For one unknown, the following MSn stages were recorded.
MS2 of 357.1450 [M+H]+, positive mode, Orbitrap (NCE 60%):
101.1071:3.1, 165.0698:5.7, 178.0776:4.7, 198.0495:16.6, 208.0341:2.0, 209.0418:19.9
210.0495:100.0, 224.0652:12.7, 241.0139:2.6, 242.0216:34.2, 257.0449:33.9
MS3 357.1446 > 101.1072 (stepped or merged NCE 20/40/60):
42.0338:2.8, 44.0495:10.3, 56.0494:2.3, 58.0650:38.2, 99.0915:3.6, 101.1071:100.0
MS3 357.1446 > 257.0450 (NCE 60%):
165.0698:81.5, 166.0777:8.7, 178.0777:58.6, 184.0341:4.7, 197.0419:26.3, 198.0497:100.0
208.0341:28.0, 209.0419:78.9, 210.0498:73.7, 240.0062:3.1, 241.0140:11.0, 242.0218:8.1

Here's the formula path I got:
C20H25N2S2+ -(C15H12S2)-> C5H13N2+
C20H25N2S2+ -(C5H12N2)-> C15H13S2+
Which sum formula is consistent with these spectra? C20H24N2S2
Best-matching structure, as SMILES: CSc1ccc2c(c1)C(N1CCN(C)CC1)Cc1ccccc1S2
Identity: methiothepin
